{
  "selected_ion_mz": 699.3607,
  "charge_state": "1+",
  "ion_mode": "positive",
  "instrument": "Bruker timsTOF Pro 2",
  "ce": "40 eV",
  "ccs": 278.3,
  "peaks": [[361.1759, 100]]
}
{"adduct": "[2M+Na]+", "formula": "C18H22N6O", "fragments": "361.1759 C18H22N6NaO+", "rdbe": "11"}
